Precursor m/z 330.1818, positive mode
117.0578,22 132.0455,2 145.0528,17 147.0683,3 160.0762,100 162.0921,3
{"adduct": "[M+H]+", "neutral_mass": "329.1739", "formula": "C18H23N3O3", "smiles": "COc1ccc2c(ccn2CC(=O)N2CCC(CC(N)=O)CC2)c1", "instrument": "Bruker timsTOF Pro 2", "collision_energy": "40 eV", "ccs": "177.2"}
